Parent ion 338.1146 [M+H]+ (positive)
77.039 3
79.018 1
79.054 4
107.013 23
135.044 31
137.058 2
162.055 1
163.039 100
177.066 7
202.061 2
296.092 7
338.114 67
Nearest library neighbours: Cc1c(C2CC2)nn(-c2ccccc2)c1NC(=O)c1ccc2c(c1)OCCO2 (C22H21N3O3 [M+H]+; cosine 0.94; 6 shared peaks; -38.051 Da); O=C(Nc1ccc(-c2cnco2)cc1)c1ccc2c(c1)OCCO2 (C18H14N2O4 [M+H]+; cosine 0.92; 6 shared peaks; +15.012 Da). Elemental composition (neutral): C18H15N3O4. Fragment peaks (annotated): 163.039 C9H7O3+, 135.044 C8H7O2+, 107.013 C6H3O2+, 79.054 C6H7+, 77.039 C6H5+. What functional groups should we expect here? amide, benzene ring. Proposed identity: N-[2-methyl-4-(1,3,4-oxadiazol-2-yl)phenyl]-2,3-dihydro-1,4-benzodioxine-6-carboxamide. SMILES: Cc1cc(-c2nnco2)ccc1NC(=O)c1ccc2c(c1)OCCO2. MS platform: Bruker timsTOF Pro 2. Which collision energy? stepped 20/40/60 eV. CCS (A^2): 185.5.
